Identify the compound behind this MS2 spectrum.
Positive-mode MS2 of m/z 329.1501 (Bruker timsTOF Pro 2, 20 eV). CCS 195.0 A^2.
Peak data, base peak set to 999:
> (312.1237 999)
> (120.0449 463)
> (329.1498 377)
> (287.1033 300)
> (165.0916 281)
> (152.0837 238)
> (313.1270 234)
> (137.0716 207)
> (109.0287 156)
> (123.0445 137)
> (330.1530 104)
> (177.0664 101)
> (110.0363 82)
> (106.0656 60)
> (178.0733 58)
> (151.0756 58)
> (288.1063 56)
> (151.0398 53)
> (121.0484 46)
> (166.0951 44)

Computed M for [M+H]+: 329.1501 - 1.0073 = 328.1428
Accurate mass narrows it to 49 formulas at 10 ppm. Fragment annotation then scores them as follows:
C18H20N2O4 +1.6 ppm, 88%
C12H21N6O3P +4.7 ppm, 88%
C11H17FN8O3 +6.3 ppm, 88%
Parsimony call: C18H20N2O4 (+1.6 ppm, RDBE 10) beats C12H21N6O3P, which covers the fragments equally but needs more heteroatom kinds.
Given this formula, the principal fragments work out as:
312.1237 C18H18NO4+, loss of ammonia (H3N)
287.1033 C15H15N2O4+, loss of propene (C3H6)
165.0916 C10H13O2+, loss of C8H8N2O2
152.0837 C9H12O2+, loss of C9H9N2O2
120.0449 C7H6NO+, loss of C11H15NO3
With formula C18H20N2O4, the structure that explains the spectrum is CCCOc1ccc(OCC(=O)Nc2ccc(C(N)=O)cc2)cc1.
